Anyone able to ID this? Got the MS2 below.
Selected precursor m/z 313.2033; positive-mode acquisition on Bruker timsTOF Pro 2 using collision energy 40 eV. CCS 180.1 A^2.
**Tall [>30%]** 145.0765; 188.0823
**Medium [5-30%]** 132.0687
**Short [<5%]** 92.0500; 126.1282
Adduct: [M+H]+
Formula: C18H24N4O
Smiles: O=C(NCCc1nc2ccccc2[nH]1)N(CC1CC1)CC1CC1
